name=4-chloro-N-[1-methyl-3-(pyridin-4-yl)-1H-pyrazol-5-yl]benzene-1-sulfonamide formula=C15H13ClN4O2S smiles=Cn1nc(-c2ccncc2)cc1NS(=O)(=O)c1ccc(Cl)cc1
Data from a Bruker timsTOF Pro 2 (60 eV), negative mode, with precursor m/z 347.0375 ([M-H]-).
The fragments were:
strong (>30%): 111.0014 158.0596
medium (5-30%): 126.9960 171.0673 173.0839 174.9644 267.0442
weak (<5%): 129.0453 144.0583 172.0756
CCS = 180.1
